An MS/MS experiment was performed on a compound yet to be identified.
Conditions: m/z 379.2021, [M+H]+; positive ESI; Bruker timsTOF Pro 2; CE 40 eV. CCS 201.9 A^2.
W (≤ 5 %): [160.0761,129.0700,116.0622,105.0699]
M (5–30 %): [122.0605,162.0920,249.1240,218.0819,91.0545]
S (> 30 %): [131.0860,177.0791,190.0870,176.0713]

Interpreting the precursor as [M+H]+ gives M = 379.2021 - 1.0073, i.e. 378.1948 Da.
Filtering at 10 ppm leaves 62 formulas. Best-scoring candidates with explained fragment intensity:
C23H26N2O3 +1.3 ppm, 100%
C20H27FN2O4 -1.8 ppm, 100%
C18H27ClN6O +3.5 ppm, 96%
C17H27N6O2P +4.0 ppm, 93%
C16H23FN8O2 +5.3 ppm, 93%
Candidate C23H26N2O3 preferred (+1.3 ppm, RDBE 12); candidates such as C20H27FN2O4 achieve the same coverage only with more heteroatom kinds.
The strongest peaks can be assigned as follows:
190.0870 C11H12NO2+, loss of C12H15NO
177.0791 C10H11NO2+, loss of C13H16NO
176.0713 C10H10NO2+, loss of C13H17NO
131.0860 C10H11+, loss of C13H16N2O3
122.0605 C7H8NO+, loss of C16H19NO2
Annotation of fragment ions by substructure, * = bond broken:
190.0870 *COc1ccc(N2CCCC2=O)cc1
177.0791 *Oc1ccc(N2CCCC2=O)cc1
176.0713 *Oc1ccc(N2CCCC2=O)cc1
131.0860 *C1CCCc2ccccc21
Which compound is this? N-methyl-2-[4-(2-oxopyrrolidin-1-yl)phenoxy]-N-(1,2,3,4-tetrahydronaphthalen-1-yl)acetamide, C23H26N2O3, SMILES CN(C(=O)COc1ccc(N2CCCC2=O)cc1)C1CCCc2ccccc21.
